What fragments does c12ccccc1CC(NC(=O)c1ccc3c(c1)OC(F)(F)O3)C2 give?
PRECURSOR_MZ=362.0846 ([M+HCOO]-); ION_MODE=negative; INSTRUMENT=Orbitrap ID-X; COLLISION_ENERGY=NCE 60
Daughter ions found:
[(41.998 0.310) (44.998 1.000) (62.988 0.043) (65.003 0.120) (91.019 0.777) (93.014 0.031) (134.024 0.116) (157.010 0.034) (250.086 0.036)]
